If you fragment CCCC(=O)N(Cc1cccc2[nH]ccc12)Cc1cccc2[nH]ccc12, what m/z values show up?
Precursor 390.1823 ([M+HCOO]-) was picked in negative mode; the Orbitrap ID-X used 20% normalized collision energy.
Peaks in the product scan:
pic 44.998 / 89
pic 215.117 / 32
pic 344.174 / 100
